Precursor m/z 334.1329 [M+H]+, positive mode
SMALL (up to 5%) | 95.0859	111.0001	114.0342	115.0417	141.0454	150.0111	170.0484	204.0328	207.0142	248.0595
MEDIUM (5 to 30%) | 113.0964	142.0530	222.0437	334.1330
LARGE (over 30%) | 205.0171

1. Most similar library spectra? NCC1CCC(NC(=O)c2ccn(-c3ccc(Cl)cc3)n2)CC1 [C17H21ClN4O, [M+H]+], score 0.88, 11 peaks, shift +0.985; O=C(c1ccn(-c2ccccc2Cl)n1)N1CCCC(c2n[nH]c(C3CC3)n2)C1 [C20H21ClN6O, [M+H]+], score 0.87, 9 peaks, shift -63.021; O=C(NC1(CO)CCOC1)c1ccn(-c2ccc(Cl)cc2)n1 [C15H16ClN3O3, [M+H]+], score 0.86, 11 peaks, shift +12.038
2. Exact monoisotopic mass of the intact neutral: 333.1244
3. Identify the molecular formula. C17H20ClN3O2
4. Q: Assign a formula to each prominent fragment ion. 222.0437 C10H9ClN3O+; 205.0171 C10H6ClN2O+; 142.0530 C9H6N2+
5. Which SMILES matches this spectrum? c1(C(=O)NC(C)C2CCOCC2)ccn(-c2ccc(Cl)cc2)n1
6. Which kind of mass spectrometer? Bruker timsTOF Pro 2
7. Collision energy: 20/40/60 eV combined
